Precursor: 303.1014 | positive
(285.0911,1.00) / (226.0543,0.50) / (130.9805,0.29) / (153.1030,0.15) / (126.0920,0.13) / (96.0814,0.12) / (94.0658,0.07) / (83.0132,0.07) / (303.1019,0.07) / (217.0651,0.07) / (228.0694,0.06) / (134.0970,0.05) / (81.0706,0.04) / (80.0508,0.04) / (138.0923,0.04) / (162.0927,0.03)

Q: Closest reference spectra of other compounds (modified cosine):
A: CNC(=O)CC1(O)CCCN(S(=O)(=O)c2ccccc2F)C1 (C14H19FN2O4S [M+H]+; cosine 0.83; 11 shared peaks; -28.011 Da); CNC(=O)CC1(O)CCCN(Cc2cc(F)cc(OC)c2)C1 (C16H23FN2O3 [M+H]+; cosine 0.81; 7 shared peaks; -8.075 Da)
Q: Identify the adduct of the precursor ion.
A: [M+H]+
Q: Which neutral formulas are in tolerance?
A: C12H18N2O5S (+1.6 ppm), C7H13F3N6O4 (-3.0 ppm), C10H23O6PS (-3.9 ppm), C9H20Cl2N4O3 (+9.5 ppm); 58 CHNOPSFCl formulas within 10 ppm
Q: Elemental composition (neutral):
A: C12H18N2O5S
Q: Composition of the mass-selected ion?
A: C12H19N2O5S+
Q: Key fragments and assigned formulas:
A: 285.0911 C12H17N2O4S+; 226.0543 C10H12NO3S+; 130.9805 C4H3O3S+
Q: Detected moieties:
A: amide, alcohol, sulfonamide, piperidine, furan
Q: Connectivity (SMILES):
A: CNC(=O)CC1(O)CCCN(S(=O)(=O)c2ccco2)C1
Q: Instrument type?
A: Bruker timsTOF Pro 2
Q: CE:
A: stepped 20/40/60 eV
Q: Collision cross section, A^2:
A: 160.2
